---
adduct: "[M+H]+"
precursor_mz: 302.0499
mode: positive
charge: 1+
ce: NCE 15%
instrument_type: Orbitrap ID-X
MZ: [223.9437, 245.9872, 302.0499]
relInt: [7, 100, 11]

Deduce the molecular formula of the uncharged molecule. C11H16BrN3O2. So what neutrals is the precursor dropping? C4H8 (butene) to 245.9872. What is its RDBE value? 5. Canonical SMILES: CC(C)(C)OC(=O)N1CCn2c(Br)cnc2C1.
